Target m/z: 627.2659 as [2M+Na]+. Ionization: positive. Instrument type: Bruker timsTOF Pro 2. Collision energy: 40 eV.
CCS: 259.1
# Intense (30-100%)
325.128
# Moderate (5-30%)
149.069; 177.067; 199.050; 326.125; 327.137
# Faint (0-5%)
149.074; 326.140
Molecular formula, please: C15H18N4O3. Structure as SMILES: CCCCc1nc(CNc2ccc3oc(=O)n(C)c3c2)no1.
